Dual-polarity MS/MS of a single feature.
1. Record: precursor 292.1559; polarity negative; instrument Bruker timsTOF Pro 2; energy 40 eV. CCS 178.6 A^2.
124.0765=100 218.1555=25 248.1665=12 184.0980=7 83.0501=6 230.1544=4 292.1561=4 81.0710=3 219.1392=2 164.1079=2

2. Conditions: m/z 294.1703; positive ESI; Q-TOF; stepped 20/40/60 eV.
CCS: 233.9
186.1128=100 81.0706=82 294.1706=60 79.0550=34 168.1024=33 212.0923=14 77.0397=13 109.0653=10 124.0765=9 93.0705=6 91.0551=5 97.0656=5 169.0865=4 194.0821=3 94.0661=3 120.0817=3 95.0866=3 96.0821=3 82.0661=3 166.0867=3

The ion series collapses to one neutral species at 293.1632 from 292.1559 as [M-H]-; 293.1630 from 294.1703 as [M+H]+.
Empirical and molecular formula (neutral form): C16H23NO4. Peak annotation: from the [M+H]+ precursor, 212.0923 C10H14NO4+, 186.1128 C9H16NO3+, 168.1024 C9H14NO2+, 81.0706 C6H9+, 79.0550 C6H7+. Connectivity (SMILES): O=C(O)C1CN(C(=O)C2CCC3CC32)CC1C1CCOC1. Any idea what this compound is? (3RS,4RS)-1-[(1RS&,2SR&,5SR&)-bicyclo[3.1.0]hexane-2-carbonyl]-4-(oxolan-3-yl)pyrrolidine-3-carboxylic acid.
